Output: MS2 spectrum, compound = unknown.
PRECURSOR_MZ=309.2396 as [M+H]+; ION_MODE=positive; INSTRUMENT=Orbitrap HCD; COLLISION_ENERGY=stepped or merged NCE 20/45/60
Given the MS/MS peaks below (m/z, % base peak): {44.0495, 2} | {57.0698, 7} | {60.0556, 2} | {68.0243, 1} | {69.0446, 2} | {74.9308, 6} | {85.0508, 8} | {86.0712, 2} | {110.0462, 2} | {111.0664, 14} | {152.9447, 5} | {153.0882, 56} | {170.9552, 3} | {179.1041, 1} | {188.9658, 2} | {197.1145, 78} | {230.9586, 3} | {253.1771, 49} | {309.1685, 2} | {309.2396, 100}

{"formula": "C15H28N6O", "smiles": "CCC(C)Nc1nc(NC(C)(C)C)nc(N2CCOCC2)n1"}
